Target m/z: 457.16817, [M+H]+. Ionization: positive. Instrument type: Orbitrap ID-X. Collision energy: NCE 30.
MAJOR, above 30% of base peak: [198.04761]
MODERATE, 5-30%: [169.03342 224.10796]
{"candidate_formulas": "C23H22F2N4O4 (0.0 ppm), C14H24F3N8O4P (-0.3 ppm), C21H25ClN8S (-0.5 ppm), C18H25F5N4O2S (-2.1 ppm), C16H29ClN4O9 (-3.1 ppm); 133 CHNOPSFCl formulas within 5 ppm", "formula": "C23H22F2N4O4", "class": "Benzenoids > Benzene and substituted derivatives > Anilides", "smiles": "O=C(O)CC1CCC(c2ccc(NC(=O)c3nnc(Nc4ccc(F)c(F)c4)o3)cc2)CC1"}
